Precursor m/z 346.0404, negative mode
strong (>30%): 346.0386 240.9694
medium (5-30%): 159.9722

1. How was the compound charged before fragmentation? [M-H]-
2. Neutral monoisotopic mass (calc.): 347.0480
3. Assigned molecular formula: C18H15Cl2NO2
4. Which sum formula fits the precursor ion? C18H14Cl2NO2-
5. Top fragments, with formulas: 240.9694 C10H5Cl2NO2-; 159.9722 C6H4Cl2N-
6. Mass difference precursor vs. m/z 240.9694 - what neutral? C8H9
7. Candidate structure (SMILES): CC(c1ccccc1)C1CC(=O)N(c2ccc(Cl)c(Cl)c2)C1=O
8. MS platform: Orbitrap ID-X
9. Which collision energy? NCE 20
